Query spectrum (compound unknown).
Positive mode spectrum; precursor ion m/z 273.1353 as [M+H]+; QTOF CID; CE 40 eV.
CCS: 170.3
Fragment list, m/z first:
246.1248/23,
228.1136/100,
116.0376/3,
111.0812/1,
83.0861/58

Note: [M+H]+ assumed; M = 273.1353 - 1.0073 = 272.1280 Da.
20 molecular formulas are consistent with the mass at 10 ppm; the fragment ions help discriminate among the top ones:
C11H17FN4O3 -1.6 ppm, 98%
C14H16N4O2 +2.6 ppm, 100%
C12H21N2O3P -3.5 ppm, 98%
C13H21ClN2O2 -4.2 ppm, 98%
Rather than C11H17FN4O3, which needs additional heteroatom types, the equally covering C14H16N4O2 is selected (+2.6 ppm, RDBE 9).
Here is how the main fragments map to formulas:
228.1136 C13H14N3O+, loss of formamide (or NH3 + CO) (CH3NO)
116.0376 C7H4N2+, loss of C7H13N2O2
83.0861 C6H11+, loss of C8H6N4O2
Best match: NC(=O)c1ccc(-c2noc(C3CCCCC3)n2)cn1 [C14H16N4O2]
